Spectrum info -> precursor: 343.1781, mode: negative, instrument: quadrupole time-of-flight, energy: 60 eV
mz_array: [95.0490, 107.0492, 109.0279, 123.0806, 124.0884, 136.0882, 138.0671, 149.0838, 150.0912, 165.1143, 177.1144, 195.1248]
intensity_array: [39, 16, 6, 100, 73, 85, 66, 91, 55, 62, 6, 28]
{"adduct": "[M-H]-", "formula": "C18H24N4O3", "smiles": "CCCc1n[nH]c(C2CN(C(=O)C(OC)c3ccccc3)CCO2)n1", "name": "2-methoxy-2-phenyl-1-[2-(3-propyl-1H-1,2,4-triazol-5-yl)morpholin-4-yl]ethan-1-one"}
